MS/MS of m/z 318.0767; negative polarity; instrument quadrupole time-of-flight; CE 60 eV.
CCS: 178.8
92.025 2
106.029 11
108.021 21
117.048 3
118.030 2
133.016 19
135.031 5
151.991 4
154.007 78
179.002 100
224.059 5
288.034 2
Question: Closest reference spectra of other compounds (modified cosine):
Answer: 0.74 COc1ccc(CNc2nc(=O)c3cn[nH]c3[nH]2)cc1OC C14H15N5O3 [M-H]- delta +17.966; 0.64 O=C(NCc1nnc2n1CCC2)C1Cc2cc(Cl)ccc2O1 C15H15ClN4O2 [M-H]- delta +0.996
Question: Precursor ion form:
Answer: [M-H]-
Question: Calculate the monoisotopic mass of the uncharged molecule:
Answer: 319.0836
Question: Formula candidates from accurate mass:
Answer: C14H14ClN5O2 (+1.2 ppm), C19H13NO4 (-1.5 ppm), C13H22NO2PS2 (+3.2 ppm), C17H12F3NO2 (+6.2 ppm), C17H18FNS2 (-7.8 ppm); 67 CHNOPSFCl formulas within 10 ppm
Question: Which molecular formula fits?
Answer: C14H14ClN5O2
Question: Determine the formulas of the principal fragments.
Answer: 154.007 C7H5ClNO-, 151.991 C7H3ClNO-, 135.031 C5H3N4O-, 133.016 C5HN4O-
Question: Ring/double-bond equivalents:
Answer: 10
Question: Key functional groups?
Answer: benzene ring, pyrazole, pyrimidine, aryl chloride
Question: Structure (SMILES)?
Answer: c1(OCC)ccc(CNc2nc(=O)c3cn[nH]c3[nH]2)cc1Cl
